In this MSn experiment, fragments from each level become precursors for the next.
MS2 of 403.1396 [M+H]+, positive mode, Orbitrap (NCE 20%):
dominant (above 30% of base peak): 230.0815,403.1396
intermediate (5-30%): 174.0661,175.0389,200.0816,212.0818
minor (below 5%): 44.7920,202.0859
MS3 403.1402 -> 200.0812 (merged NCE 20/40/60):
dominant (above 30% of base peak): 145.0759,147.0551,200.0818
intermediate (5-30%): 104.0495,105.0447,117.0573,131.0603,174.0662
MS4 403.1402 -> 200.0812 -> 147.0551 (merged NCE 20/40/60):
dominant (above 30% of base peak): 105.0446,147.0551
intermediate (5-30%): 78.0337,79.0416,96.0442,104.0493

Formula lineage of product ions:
C22H19N4O4+ -(C11H9NO3)-> C11H10N3O+ -(C3H3N)-> C8H7N2O+
Formula:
C22H18N4O4
Identify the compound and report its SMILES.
COc1cccc2cc(C(=O)N3CC(n4nc(-c5ccncc5)ccc4=O)C3)oc12
